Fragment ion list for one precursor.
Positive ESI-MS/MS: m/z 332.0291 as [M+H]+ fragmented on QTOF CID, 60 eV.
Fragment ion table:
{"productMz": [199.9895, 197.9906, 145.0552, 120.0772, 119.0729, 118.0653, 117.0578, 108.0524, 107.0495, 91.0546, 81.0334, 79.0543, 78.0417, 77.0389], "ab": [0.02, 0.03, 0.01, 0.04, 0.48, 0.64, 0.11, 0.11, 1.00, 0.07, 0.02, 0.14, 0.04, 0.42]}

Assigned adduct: [M+H]+. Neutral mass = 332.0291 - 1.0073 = 331.0218 Da.
The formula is C16H14BrNO2 (+3.1 ppm, RDBE 10).
Major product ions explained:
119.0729 C8H9N+, loss of C8H6BrO2
118.0653 C8H8N+, loss of C8H7BrO2
107.0495 C7H7O+, loss of C9H8BrNO
79.0543 C6H7+, loss of C10H8BrNO2
77.0389 C6H5+, loss of C10H10BrNO2; phenyl
The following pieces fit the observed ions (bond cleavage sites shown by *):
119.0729 *c1ccc2c(c1)CCN2*
118.0653 *c1ccc2c(c1)CCN2*
107.0495 *Cc1cccc(O)c1
79.0543 *c1cccc(*)c1
The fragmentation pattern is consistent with O=C(Cc1cccc(O)c1)N1CCc2cc(Br)ccc21, formula C16H14BrNO2.
